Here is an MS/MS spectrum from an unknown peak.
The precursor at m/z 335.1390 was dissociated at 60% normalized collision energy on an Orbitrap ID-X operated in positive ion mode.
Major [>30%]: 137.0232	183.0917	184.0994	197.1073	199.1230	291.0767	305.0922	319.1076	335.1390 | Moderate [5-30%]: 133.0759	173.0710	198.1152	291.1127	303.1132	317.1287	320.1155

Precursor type [M+H]+; M(neutral) = 335.1390 - 1.0073 = 334.1317 Da.
Of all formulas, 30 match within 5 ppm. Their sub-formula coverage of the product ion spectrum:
C20H18N2O3 -0.1 ppm, 100%
C11H20FN6O3P -0.4 ppm, 98%
C10H16F2N8O3 +1.1 ppm, 98%
Fragment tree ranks C20H18N2O3 first (-0.1 ppm, RDBE 13).
Annotated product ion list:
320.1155 C19H16N2O3+, loss of a methyl radical (CH3)
319.1076 C19H15N2O3+, loss of CH4
317.1287 C20H17N2O2+, loss of water (H2O)
305.0922 C18H13N2O3+, loss of C2H6
303.1132 C19H15N2O2+, loss of CH4O
291.1127 C18H15N2O2+, loss of C2H4O
291.0767 C17H11N2O3+, loss of C3H8
133.0759 C8H9N2+, loss of C12H10O3
Structural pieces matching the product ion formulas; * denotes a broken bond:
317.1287 *c1ccc2c(=O)c(-c3nc4ccccc4n3C)c(C(C)C)oc2c1
291.0767 *c1oc2cc(O)ccc2c(=O)c1-c1nc2ccccc2n1C
133.0759 *c1nc2ccccc2n1C
Assigned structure CC(C)c1oc2cc(O)ccc2c(=O)c1-c1nc2ccccc2n1C; molecular formula C20H18N2O3.
What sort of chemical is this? Organoheterocyclic compounds / Benzopyrans
